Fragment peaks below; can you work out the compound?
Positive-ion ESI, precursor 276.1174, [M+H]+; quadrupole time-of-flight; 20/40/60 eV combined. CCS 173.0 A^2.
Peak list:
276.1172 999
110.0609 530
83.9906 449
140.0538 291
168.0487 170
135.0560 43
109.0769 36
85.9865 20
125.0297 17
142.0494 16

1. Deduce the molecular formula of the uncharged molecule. C14H17N3OS
2. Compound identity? 2-tert-butyl-N-(2-methylpyridin-4-yl)-1,3-thiazole-5-carboxamide
3. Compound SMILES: Cc1cc(NC(=O)c2cnc(C(C)(C)C)s2)ccn1
